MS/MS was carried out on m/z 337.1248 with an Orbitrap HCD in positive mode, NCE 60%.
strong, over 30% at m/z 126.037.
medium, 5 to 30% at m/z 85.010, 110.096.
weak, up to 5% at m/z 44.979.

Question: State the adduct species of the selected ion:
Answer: [M+H]+
Question: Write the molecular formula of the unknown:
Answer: C16H21ClN4S
Question: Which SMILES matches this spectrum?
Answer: Cc1nc(C)c(CN2C3CCC2CC(n2cc(Cl)cn2)C3)s1
